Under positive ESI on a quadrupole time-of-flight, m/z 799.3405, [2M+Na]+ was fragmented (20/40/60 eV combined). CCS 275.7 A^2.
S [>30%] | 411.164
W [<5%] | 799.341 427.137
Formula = C19H24N4O5
Fragments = 411.164 C19H24N4NaO5+
Rdbe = 10
